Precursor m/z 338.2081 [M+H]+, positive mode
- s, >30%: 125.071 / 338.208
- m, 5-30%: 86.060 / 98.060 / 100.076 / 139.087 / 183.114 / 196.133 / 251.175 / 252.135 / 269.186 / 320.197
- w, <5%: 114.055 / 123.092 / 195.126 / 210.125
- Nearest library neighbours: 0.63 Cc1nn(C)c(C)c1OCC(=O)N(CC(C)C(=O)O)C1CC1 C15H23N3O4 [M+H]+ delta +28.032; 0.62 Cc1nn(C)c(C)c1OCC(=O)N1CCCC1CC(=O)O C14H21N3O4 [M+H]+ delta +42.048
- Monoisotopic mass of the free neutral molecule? 337.2002
- What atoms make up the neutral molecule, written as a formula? C17H27N3O4
- What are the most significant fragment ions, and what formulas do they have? 139.087 C7H11N2O+; 125.071 C6H9N2O+; 86.060 C4H8NO+
- Functional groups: amide; alcohol; morpholine; pyrazole
- Please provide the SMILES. C1OCCN(C(=O)COc2c(C)nn(C)c2C)C1C1CCCC1O
- Instrument: Bruker timsTOF Pro 2
- Energy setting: 20/40/60 eV combined
- CCS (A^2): 179.6
